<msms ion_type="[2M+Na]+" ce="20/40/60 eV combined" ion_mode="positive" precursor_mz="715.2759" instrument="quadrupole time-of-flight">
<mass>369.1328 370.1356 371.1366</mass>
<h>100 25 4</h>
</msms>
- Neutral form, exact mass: 346.1430
- Give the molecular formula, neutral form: C20H18N4O2
- Note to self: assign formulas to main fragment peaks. 369.1328 C20H18N4NaO2+
